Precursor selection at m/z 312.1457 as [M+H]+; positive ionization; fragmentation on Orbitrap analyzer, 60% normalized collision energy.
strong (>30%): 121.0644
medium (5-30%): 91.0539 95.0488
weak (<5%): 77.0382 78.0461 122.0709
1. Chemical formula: C16H17N5O2
2. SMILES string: COc1ccc(Cc2noc(C3CCc4ncnn4C3)n2)cc1
